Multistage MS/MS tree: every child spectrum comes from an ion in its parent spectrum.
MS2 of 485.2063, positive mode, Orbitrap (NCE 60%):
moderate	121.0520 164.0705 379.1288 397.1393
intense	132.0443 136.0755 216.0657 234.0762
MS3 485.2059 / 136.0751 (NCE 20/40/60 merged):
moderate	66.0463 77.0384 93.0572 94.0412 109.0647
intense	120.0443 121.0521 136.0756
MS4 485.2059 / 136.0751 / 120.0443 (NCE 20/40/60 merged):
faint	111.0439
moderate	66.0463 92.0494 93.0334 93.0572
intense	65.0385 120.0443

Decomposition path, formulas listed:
C29H29N2O5+, minus C21H19NO4 gives C8H10NO+, minus CH4 gives C7H6NO+
By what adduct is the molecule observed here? [M+H]+. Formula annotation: C29H28N2O5. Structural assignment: CCOc1ccc2c(c1)c(=O)c(C(=O)c1ccc(CC)cc1)cn2CC(=O)Nc1ccccc1OC.
